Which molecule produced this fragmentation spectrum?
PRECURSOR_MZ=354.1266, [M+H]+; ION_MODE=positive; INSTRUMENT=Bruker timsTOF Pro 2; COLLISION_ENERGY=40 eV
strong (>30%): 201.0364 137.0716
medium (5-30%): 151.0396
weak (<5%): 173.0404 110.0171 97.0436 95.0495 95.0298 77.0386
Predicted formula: C16H17F2N3O4. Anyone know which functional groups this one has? amide; methoxy; benzene ring; pyrazole. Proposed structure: COc1ccc(C(=O)NCc2cc3n(n2)CCCO3)cc1OC(F)F.
